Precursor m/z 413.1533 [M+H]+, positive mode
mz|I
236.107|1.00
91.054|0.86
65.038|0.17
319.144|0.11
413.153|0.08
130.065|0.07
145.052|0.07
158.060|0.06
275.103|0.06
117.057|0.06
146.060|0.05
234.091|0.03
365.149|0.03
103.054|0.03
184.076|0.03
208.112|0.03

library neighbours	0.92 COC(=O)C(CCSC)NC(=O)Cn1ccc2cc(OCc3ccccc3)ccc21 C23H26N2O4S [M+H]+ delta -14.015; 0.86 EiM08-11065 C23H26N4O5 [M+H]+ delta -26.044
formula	C22H24N2O4S
precursor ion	C22H25N2O4S+
smiles	CSCCC(NC(=O)Cn1ccc2cc(OCc3ccccc3)ccc21)C(=O)O
instrument	Orbitrap ID-X, MSn scans merged into one pseudo-MS2
collision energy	NCE 20/30/40/60 merged
